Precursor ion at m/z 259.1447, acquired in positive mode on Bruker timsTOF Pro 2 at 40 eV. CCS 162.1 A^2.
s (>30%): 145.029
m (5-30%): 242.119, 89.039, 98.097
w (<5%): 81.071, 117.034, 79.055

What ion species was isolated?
[M+H]+
So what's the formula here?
C15H18N2O2
Resolved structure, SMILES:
NCC1CCCCN1C(=O)c1coc2ccccc12
Assigned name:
1-[1-(1-benzofuran-3-carbonyl)piperidin-2-yl]methanamine
